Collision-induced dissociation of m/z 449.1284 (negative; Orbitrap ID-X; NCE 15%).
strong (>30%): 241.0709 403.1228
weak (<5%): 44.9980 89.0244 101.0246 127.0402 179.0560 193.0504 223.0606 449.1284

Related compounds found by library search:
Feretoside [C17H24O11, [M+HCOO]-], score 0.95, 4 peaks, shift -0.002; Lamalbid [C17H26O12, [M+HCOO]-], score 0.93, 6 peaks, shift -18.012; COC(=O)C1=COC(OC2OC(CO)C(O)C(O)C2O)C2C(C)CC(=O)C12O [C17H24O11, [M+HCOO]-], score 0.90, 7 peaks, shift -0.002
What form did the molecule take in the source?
[M+HCOO]-
Molecule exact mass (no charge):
404.1319
From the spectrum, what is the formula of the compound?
C17H24O11
Where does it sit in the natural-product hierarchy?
Terpenoids > Monoterpenoids
Canonical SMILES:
COC(=O)C1=COC(OC2OC(CO)C(O)C(O)C2O)C2C1C=CC2(O)CO
Which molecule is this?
Gardenoside
Common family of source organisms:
Rubiaceae
